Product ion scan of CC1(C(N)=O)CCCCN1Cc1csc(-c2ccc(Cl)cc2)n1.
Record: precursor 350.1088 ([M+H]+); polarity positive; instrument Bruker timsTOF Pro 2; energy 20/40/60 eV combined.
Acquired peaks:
# Tall, 30-100%
207.9995 [C10H7ClNS+], 305.0888 [C16H18ClN2S+], 350.1095 [C17H21ClN3OS+]
# Medium, 5-30%
70.9955, 138.0112
# Short, 0-5%
96.0816 [C6H10N+]
